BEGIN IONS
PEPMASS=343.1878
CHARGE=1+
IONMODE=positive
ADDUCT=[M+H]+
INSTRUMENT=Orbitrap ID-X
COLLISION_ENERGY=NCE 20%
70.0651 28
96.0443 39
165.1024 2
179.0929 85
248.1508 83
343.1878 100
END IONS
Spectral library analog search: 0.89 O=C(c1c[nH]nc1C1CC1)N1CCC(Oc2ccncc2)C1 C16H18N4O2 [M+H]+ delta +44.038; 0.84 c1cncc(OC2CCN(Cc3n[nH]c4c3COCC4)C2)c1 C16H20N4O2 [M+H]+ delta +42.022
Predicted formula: C17H22N6O2
Which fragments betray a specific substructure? 70.0651 = pyrrolinium (proline/pyrrolidine immonium)
Which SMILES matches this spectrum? Cc1nc2n(n1)CC(NC(=O)N1CCC(Oc3ccncc3)C1)CC2
